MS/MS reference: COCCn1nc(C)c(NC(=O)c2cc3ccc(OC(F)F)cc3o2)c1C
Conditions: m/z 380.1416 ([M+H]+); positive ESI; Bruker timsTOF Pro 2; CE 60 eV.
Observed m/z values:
80.0503 (5), 94.0660 (4), 95.0610 (7), 105.0340 (33, C7H5O+), 110.0719 (4), 121.0770 (3), 144.0214 (4), 155.0309 (29, C8H5F2O+), 161.0238 (100, C9H5O3+), 211.0208 (84, C10H5F2O3+), 236.0525 (3), 291.0576 (3, C14H9F2N2O3+)
Collision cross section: 197.9
